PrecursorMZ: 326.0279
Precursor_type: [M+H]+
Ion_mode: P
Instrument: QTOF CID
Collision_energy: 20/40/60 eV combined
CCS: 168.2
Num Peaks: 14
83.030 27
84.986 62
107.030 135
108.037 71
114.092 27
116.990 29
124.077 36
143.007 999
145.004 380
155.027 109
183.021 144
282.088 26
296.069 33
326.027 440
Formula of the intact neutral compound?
C12H9ClFN5OS
Identify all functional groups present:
thioether, benzene ring, aryl fluoride, aryl chloride
Which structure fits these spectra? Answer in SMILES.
Cc1nn2c(SCc3cc(Cl)ccc3F)nnc2nc1O
Compound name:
3-{[(5-chloro-2-fluorophenyl)methyl]sulfanyl}-6-methyl-[1,2,4]triazolo[4,3-b][1,2,4]triazin-7-ol
